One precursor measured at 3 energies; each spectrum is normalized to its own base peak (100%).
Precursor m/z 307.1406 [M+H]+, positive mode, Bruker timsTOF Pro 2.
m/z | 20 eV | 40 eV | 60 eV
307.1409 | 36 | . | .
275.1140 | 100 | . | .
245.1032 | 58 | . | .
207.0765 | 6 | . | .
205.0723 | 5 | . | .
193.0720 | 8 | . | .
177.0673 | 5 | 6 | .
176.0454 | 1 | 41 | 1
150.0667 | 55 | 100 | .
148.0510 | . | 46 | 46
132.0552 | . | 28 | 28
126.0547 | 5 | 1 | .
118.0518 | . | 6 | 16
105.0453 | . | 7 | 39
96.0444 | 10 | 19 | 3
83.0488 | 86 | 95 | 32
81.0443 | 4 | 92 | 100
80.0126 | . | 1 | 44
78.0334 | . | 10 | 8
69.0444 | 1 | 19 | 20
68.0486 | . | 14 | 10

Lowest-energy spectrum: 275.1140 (C13H15N4O3+) on top. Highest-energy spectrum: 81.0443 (C4H5N2+) on top.
1. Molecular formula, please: C14H18N4O4
2. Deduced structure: COC1CCOCC1NC(=O)c1cc(Cn2cccn2)on1
